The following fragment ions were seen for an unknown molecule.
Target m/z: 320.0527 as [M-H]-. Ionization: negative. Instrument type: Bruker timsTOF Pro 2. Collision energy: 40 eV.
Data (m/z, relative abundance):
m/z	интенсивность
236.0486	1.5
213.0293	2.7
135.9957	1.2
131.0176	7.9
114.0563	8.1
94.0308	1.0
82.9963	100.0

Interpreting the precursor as [M-H]- gives M = 320.0527 + 1.0073, i.e. 321.0600 Da.
Taking C16H16ClNO2S from the 78 candidates at 10 ppm (+3.0 ppm error, RDBE 9).
Product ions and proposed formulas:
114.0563 C5H8NO2-, loss of C11H7ClS
82.9963 C4H3S-, loss of C12H12ClNO2
Substructures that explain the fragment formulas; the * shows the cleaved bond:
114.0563 *NC(=O)C1CCOC1
82.9963 *c1cccs1
Match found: C16H16ClNO2S / c1ccsc1C(NC(=O)C1CCOC1)c1ccc(Cl)cc1
